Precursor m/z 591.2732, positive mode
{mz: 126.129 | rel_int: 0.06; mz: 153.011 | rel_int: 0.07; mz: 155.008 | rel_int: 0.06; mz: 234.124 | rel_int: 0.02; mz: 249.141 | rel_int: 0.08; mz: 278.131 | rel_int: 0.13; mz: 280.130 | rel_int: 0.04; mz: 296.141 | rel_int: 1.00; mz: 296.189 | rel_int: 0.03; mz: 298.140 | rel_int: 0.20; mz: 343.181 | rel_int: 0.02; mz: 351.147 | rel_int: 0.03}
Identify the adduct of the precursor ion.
[2M+H]+
Formula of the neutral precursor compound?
C16H22ClNO2
Label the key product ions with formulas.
296.141 C16H23ClNO2+; 278.131 C16H21ClNO+; 153.011 C8H6ClO+; 126.129 C8H16N+
Proposed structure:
Cc1cc(C(=O)N2CCC(O)CC(C)(C)C2)ccc1Cl
MS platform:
Bruker timsTOF Pro 2
CE:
40 eV
CCS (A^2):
241.4
